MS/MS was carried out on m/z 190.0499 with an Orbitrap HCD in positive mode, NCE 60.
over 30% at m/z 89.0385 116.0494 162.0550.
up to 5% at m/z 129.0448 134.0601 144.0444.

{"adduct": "[M+H]+", "neutral_losses": "CO (carbon monoxide) to 162.0550; CH2O2 (formic acid (or H2O + CO)) to 144.0444", "formula": "C10H7NO3", "smiles": "O=C(O)c1cc(=O)c2ccccc2[nH]1", "name": "kynurenic acid", "main_genus": "Homo"}
